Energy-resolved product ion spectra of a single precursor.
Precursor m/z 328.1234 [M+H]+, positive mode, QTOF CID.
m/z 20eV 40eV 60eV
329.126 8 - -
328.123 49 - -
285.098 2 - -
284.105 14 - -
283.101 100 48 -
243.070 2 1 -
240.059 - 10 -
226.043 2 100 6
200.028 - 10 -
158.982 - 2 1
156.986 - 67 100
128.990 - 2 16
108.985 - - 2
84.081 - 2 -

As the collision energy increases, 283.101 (C14H17ClFN2O+) gives way to 156.986 (C7H3ClFO+) as the dominant ion.
- Annotate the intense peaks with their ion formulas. 283.101 C14H17ClFN2O+, 226.043 C11H10ClFNO+, 156.986 C7H3ClFO+, 128.990 C6H3ClF+
- Suggest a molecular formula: C15H19ClFN3O2
- Report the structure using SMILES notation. CC(C)(C(N)=O)N1CCN(C(=O)c2c(F)cccc2Cl)CC1
- Which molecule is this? 2-[4-(2-chloro-6-fluorobenzoyl)piperazin-1-yl]-2-methylpropanamide
